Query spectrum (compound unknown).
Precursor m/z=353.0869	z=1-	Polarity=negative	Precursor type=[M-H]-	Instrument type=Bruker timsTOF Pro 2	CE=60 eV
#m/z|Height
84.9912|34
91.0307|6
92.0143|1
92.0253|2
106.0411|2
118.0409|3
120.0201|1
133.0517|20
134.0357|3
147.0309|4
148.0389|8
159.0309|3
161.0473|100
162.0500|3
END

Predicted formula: C15H13F3N4O3. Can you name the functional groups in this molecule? alcohol, aniline nitrogen, benzene ring, pyrimidine, trifluoromethyl. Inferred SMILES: Cc1noc2ncnc(NC(CO)c3ccccc3OC(F)(F)F)c12. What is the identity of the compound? 2-({3-methyl-[1,2]oxazolo[5,4-d]pyrimidin-4-yl}amino)-2-[2-(trifluoromethoxy)phenyl]ethan-1-ol.
